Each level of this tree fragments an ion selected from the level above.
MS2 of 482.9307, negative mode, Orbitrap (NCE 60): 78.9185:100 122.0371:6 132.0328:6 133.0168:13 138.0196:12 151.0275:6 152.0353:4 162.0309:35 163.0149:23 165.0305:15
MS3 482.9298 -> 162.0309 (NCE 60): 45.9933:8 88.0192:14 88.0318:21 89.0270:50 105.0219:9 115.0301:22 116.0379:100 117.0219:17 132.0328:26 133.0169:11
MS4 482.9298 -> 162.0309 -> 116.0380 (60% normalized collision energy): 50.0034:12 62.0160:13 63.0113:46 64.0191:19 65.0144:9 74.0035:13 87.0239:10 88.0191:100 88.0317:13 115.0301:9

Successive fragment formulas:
C16H13Br2N4O4- -(C9H9Br2NO2)-> C7H4N3O2- -(NO2)-> C7H4N2-
How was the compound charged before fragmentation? [M-H]-. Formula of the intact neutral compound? C16H14Br2N4O4. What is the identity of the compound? L67. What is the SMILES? Cc1c(Br)cc(NCC(=O)NN=Cc2cc([N+](=O)[O-])ccc2O)cc1Br.
